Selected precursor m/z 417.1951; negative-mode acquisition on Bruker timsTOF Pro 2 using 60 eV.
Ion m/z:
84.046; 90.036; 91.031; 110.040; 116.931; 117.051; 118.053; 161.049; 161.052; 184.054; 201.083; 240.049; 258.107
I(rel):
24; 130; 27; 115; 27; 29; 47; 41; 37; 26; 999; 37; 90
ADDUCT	[M+HCOO]-
FORMULA	C20H25FN4O2
SMILES	c1cc(F)ccc1-n1cc(C2C(CNC(=O)C(C)(C)C)CC(=O)N2C)cn1
